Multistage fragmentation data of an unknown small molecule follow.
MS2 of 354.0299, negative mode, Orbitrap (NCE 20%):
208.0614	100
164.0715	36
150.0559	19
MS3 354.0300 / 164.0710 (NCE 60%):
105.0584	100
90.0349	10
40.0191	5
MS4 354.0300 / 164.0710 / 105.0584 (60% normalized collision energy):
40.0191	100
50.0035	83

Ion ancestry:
C16H14Cl2NO4-, minus C7H4Cl2O2 gives C9H10NO2-, minus C2H3O2 gives C7H7N-
Adduct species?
[M-H]-
Write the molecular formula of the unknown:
C16H15Cl2NO4
Output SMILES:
COC(=O)C1=C(C)NC(C)=C(C(=O)O)C1c1cccc(Cl)c1Cl
Name:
4-(2,3-Dichlorophenyl)-5-(methoxycarbonyl)-2,6-dimethyl-1,4-dihydropyridine-3-carboxylic acid
